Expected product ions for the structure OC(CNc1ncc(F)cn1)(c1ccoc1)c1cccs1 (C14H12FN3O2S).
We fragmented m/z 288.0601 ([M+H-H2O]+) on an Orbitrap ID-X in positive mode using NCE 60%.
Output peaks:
147.026 / 999
245.042 / 136
115.030 / 105
176.062 / 99
97.010 / 92
226.077 / 88
103.054 / 84
173.029 / 75
244.034 / 73
126.046 / 54
242.031 / 47
243.039 / 42
